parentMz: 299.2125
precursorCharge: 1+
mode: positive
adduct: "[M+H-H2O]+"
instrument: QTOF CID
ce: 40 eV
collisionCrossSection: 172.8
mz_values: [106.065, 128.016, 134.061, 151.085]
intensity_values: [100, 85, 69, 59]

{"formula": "C19H28N2O2", "fragments": "151.085 C8H11N2O+; 134.061 C8H8NO+; 106.065 C7H8N+", "smiles": "Cc1ccc(C(=O)N2CCCC2C2CC(C)CCC2O)nc1C", "name": "2-[1-(5,6-dimethylpyridine-2-carbonyl)pyrrolidin-2-yl]-4-methylcyclohexan-1-ol"}
